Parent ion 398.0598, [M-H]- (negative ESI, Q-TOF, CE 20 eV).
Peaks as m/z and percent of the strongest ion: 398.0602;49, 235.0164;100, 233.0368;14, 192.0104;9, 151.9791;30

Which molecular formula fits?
C17H13F4N3O2S
Name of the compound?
3-(2-fluorophenyl)-N-{1-[4-(trifluoromethyl)-1,3-thiazol-2-yl]propyl}-1,2-oxazole-5-carboxamide
Structure, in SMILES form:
CCC(NC(=O)c1cc(-c2ccccc2F)no1)c1nc(C(F)(F)F)cs1
